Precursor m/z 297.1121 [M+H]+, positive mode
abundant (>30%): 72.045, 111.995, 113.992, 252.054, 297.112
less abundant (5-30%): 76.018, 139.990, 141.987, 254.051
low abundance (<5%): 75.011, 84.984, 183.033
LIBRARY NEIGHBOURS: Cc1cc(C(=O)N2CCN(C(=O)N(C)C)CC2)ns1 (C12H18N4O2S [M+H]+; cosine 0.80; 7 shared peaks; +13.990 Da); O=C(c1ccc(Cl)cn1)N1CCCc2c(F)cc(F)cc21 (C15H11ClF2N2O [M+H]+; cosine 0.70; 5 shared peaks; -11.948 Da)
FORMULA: C13H17ClN4O2
PRECURSOR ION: C13H18ClN4O2+
SMILES: CN(C)C(=O)N1CCN(C(=O)c2cc(Cl)ccn2)CC1
INSTRUMENT: Bruker timsTOF Pro 2
COLLISION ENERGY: 20/40/60 eV combined
CCS: 162.3
